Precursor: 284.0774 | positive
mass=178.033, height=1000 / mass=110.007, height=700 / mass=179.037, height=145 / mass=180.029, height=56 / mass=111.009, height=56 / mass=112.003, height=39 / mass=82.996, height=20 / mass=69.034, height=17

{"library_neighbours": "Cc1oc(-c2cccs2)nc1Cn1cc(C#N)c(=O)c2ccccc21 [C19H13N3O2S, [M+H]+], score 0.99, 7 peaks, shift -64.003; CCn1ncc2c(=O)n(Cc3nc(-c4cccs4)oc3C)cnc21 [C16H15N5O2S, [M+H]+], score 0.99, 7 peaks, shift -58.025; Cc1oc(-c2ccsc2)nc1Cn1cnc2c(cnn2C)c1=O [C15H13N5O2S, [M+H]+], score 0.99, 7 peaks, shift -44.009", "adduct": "[M+H]+", "neutral_mass": "283.0701", "candidate_formulas": "C13H17NO2S2 (+0.2 ppm), C8H10ClN9O (+1.6 ppm), C13H14FNO3S (+8.1 ppm); 32 CHNOPSFCl formulas within 10 ppm", "formula": "C13H17NO2S2", "fragments": "178.033 C9H8NOS+, 110.007 C5H4NS+", "name": "4-[(butane-1-sulfinyl)methyl]-5-methyl-2-(thiophen-3-yl)-1,3-oxazole", "smiles": "CCCCS(=O)Cc1nc(-c2ccsc2)oc1C", "instrument": "Bruker timsTOF Pro 2", "collision_energy": "20/40/60 eV combined", "ccs": "164.2"}
